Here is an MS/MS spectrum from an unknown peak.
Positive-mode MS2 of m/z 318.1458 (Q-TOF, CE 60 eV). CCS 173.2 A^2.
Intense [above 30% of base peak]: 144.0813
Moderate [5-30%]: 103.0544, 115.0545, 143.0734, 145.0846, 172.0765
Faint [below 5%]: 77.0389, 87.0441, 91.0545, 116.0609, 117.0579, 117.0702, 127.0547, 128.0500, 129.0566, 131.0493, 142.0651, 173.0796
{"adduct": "[M+H]+", "formula": "C16H19N3O4", "smiles": "Cn1c(=O)c(CNC(=O)NCCCC(=O)O)cc2ccccc21", "name": "4-({[(1-methyl-2-oxo-1,2-dihydroquinolin-3-yl)methyl]carbamoyl}amino)butanoic acid"}
